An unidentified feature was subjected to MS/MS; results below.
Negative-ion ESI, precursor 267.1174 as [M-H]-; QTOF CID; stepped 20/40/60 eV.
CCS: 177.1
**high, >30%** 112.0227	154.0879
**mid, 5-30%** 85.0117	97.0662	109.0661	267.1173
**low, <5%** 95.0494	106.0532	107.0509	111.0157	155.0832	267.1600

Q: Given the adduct [M-H]-, what is the neutral mass? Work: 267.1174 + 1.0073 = 268.1247 Da.
For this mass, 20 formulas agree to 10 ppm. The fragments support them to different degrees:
C13H20N2O2S +0.5 ppm, 100%
C8H21ClN6S +3.7 ppm, 90%
C10H21FN2O3S -3.8 ppm, 98%
C10H18F2N2O4 +4.5 ppm, 97%
Most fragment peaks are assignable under C13H20N2O2S, so it is kept (+0.5 ppm, RDBE 5).
Diagnostic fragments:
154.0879 C8H12NO2-, loss of C5H7NS
112.0227 C5H6NS-, loss of C8H13NO2
111.0157 C5H5NS-, loss of C8H14NO2
109.0661 C7H9O-, loss of C6H10N2OS
97.0662 C6H9O-, loss of C7H10N2OS
85.0117 C4H5S-, loss of C9H14N2O2
Fragment-to-structure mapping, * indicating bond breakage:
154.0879 *C(=O)NCC1CCCCC1O
112.0227 *Nc1ccc(C)s1
111.0157 *Nc1ccc(C)s1
97.0662 *C1CCCCC1O
Assigned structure OC1CCCCC1CNC(=O)Nc1ccc(C)s1; molecular formula C13H20N2O2S.
Record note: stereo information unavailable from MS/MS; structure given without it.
